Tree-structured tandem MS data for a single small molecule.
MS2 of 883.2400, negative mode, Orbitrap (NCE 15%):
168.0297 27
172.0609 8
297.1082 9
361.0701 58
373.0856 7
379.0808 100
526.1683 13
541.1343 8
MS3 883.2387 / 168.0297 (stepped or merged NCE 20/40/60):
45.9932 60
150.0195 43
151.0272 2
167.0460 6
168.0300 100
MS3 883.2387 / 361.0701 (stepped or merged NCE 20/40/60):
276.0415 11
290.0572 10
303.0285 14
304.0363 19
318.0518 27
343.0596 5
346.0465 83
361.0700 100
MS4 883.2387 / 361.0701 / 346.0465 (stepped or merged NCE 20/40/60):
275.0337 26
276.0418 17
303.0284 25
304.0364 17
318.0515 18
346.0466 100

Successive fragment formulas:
C41H43N2O20-, minus C20H30N2O14 gives C21H13O6-, minus CH3 gives C20H10O6-
1. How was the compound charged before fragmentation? [M-H]-
2. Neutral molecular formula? C41H44N2O20
3. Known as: Daun02
4. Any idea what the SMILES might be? O=C(C)C1(O)Cc2c(O)c3c(c(O)c2C(OC2CC(NC(=O)OCc4ccc(OC5OC(CO)C(O)C(O)C5O)c([N+](=O)[O-])c4)C(O)C(C)O2)C1)C(=O)c1c(OC)cccc1C3=O
